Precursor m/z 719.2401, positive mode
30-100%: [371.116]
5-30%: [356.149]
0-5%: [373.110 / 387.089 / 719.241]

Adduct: [2M+Na]+
Formula: C16H20N4O3S
Precursor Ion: C32H40N8NaO6S2+
Instrument: Bruker timsTOF Pro 2
Collision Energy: 20 eV
Ccs: 251.9
